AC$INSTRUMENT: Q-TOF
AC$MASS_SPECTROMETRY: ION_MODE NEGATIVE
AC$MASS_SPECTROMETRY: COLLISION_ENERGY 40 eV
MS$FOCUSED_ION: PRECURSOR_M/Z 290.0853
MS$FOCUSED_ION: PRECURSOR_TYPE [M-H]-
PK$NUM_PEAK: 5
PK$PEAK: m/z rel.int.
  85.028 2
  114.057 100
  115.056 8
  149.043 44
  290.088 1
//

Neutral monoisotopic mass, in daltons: 291.0929. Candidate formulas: C15H17NO3S (-1.2 ppm), C12H18FNO4S (-5.1 ppm), C10H12F3N5O2 (-6.0 ppm), C12H19Cl2N3O (+7.1 ppm), C11H16F2N3O2P (-7.7 ppm); 32 CHNOPSFCl formulas within 10 ppm. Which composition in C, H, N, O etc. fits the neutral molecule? C15H17NO3S. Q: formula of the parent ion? C15H16NO3S-. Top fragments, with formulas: 149.043 C9H9S-; 114.057 C5H8NO2-. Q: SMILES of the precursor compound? O=C(O)C1CCN(C(=O)C2SCCc3ccccc32)C1. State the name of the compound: 1-(3,4-dihydro-1H-2-benzothiopyran-1-carbonyl)pyrrolidine-3-carboxylic acid.
